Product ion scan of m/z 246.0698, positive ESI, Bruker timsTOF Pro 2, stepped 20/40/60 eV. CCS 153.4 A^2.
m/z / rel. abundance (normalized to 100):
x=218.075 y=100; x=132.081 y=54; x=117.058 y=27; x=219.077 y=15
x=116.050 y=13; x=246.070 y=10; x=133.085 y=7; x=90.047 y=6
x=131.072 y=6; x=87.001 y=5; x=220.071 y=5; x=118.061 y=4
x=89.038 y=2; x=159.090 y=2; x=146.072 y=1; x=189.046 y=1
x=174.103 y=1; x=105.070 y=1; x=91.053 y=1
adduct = [M+H-NH3]+
neutral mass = 262.0888
precursor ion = C12H12N3OS+
neutral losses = CO (carbon monoxide) to 218.075
formula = C12H14N4OS
rdbe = 8
smiles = CCc1ccc(-c2nnc(SCC(N)=O)[nH]2)cc1
